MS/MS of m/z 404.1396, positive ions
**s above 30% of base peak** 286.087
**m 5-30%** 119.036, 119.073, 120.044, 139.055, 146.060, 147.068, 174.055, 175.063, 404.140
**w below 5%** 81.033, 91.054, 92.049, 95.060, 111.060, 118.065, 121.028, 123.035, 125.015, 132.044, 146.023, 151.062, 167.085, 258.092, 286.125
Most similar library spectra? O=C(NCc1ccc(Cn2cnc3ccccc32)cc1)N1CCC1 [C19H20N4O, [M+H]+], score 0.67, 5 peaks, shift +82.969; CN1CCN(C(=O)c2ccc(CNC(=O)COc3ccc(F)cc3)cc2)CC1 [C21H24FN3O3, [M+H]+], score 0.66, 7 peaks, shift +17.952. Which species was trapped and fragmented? [M+H]+. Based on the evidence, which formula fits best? C23H18FN3O3. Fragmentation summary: 258.092 C15H13FNO2+, 147.068 C9H9NO+, 146.060 C9H8NO+, 139.055 C8H8FO+, 120.044 C7H6NO+, 119.073 C8H9N+, 119.036 C7H5NO+. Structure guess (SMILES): c1(-c2noc(-c3ccc(NC(=O)C(C)Oc4ccccc4F)cc3)n2)ccccc1. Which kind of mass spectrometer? Orbitrap ID-X. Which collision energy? stepped or merged NCE 20/30/60.
